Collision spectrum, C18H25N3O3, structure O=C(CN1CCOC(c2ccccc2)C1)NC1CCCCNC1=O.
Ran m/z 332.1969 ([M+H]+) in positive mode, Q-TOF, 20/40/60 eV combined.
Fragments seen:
84.081:9[C5H10N+] 91.054:13[C7H7+] 105.070:12[C8H9+] 117.058:6[C8H7N+] 117.070:8[C9H9+] 118.065:8[C8H8N+] 129.102:5[C6H13N2O+] 130.065:12[C9H8N+] 131.073:9[C9H9N+] 132.081:4[C9H10N+] 146.097:20[C10H12N+] 176.108:100[C11H14NO+] 204.102:6[C12H14NO2+] 212.139:4[C10H18N3O2+] 231.150:23[C14H19N2O+] 332.198:72[C18H26N3O3+]
Collision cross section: 188.1
